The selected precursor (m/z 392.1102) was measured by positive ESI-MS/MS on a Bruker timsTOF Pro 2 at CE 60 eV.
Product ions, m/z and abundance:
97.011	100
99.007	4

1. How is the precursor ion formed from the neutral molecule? [M+H]+
2. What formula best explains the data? C18H21N3O3S2
3. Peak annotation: 97.011 C5H5S+
4. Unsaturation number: 10
5. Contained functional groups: lactam, tertiary amine, sulfonamide, benzene ring, piperazine, thiophene
6. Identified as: 7-({4-[(thiophen-2-yl)methyl]piperazin-1-yl}sulfonyl)-1,2,3,4-tetrahydroisoquinolin-1-one
7. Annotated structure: O=C1NCCc2ccc(S(=O)(=O)N3CCN(Cc4cccs4)CC3)cc21
